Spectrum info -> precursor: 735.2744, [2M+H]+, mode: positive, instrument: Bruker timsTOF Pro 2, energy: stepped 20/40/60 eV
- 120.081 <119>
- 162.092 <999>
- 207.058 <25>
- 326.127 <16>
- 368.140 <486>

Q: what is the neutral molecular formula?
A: C20H18FN3O3
Q: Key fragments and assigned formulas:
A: 368.140 C20H19FN3O3+
Q: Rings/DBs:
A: 13
Q: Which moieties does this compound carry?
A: amide; benzene ring; aryl fluoride
Q: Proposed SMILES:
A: CC(=O)Nc1cccc(C(C)NC(=O)c2cc(-c3ccccc3F)on2)c1
